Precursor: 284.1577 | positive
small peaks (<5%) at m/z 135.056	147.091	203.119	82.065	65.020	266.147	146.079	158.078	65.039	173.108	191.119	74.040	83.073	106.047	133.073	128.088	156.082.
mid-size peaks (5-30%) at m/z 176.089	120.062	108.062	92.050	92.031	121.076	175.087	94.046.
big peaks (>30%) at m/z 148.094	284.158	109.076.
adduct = [M+H]+
neutral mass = 283.1496
formula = C14H19F2N3O
precursor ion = C14H20F2N3O+
name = 1-(2,2-difluoroethyl)-N-(5-methylpyridin-2-yl)piperidine-3-carboxamide
smiles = Cc1ccc(NC(=O)C2CCCN(CC(F)F)C2)nc1
instrument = Bruker timsTOF Pro 2
collision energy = stepped 20/40/60 eV
ccs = 158.9
